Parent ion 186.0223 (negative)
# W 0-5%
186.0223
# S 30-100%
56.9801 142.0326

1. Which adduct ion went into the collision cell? [M-H]-
2. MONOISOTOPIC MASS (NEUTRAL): 187.0303
3. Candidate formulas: C4H7F2NO5 (+1.9 ppm), C5H11F2NS2 (-2.8 ppm), C7H9NO3S (-3.9 ppm); 4 CHNOPSFCl formulas within 5 ppm
4. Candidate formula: C7H9NO3S
5. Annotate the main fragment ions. 142.0326 C6H8NOS-
6. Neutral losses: CO2 (carbon dioxide) to 142.0326
7. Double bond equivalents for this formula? 4
8. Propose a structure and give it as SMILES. COC(C)c1ncc(C(=O)O)s1
9. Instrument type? Orbitrap ID-X, MSn scans merged into one pseudo-MS2
10. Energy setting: stepped or merged NCE 15/20/40/60
